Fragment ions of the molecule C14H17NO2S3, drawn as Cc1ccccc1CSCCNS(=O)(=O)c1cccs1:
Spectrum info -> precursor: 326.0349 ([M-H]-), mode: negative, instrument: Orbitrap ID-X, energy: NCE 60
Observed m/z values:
[77.9654 | 44 <NO2S-> / 82.9962 | 10 <C4H3S-> / 137.0432 | 32 <C8H9S-> / 161.9692 | 100 <C4H4NO2S2-> / 187.9843 | 8 <C6H6NO2S2->]
